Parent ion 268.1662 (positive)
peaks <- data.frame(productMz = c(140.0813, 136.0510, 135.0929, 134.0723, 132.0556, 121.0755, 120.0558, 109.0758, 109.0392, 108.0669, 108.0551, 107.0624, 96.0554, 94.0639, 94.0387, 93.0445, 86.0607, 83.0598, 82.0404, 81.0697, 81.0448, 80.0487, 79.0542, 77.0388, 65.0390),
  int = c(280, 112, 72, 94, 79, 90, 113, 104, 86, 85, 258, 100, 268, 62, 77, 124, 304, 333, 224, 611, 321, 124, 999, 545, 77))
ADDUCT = [M+H]+
FORMULA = C13H21N3O3
FRAGMENTS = 83.0598 C4H7N2+; 81.0697 C6H9+; 81.0448 C4H5N2+; 79.0542 C6H7+; 77.0388 C6H5+
GROUPS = amide; methoxy; pyrazole
SMILES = COCCn1cc(NC(=O)C2CCOC(C)C2)cn1
INSTRUMENT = Bruker timsTOF Pro 2
COLLISION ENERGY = 60 eV
CCS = 168.4
